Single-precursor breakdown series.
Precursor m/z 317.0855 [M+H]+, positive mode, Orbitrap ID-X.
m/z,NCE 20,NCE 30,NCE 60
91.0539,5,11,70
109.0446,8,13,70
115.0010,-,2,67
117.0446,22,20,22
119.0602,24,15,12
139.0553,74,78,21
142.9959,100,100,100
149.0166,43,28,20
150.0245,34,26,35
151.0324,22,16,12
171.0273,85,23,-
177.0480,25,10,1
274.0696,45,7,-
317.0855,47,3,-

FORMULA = C15H13FN4OS
SMILES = c1(F)ccccc1OCCSc1nnnn1-c1ccccc1
